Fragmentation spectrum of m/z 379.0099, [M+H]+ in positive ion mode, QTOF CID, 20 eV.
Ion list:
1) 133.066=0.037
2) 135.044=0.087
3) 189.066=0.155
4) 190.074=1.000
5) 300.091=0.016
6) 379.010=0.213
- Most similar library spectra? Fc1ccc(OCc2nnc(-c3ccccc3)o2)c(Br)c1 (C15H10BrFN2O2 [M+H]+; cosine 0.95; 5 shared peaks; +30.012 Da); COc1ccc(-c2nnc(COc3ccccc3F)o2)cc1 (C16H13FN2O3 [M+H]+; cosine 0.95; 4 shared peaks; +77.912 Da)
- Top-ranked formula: C16H12BrFN2O3
- Main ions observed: 189.066 C10H9N2O2+
- SMILES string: COc1ccc(-c2nnc(COc3ccc(Br)cc3F)o2)cc1
